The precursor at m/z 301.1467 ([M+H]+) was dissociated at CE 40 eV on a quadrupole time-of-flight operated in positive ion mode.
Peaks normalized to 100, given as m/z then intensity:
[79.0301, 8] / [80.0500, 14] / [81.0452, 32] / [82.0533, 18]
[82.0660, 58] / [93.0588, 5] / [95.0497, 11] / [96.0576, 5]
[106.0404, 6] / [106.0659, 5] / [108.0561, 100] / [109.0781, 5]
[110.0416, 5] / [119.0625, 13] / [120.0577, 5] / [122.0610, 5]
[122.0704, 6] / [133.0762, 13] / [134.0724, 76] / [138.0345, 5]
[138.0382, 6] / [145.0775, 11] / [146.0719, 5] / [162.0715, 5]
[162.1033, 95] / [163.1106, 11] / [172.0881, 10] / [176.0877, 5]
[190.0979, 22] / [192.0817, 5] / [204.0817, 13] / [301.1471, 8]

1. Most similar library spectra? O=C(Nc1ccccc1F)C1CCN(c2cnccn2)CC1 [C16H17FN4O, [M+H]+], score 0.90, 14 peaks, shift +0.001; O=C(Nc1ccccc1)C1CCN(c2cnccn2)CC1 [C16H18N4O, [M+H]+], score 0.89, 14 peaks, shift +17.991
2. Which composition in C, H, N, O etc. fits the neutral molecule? C16H17FN4O
3. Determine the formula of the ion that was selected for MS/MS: C16H18FN4O+
4. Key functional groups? amide; benzene ring; piperidine; aryl fluoride
5. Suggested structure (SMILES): O=C(Nc1cccc(F)c1)C1CCN(c2cnccn2)CC1
6. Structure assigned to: N-(3-fluorophenyl)-1-(pyrazin-2-yl)piperidine-4-carboxamide
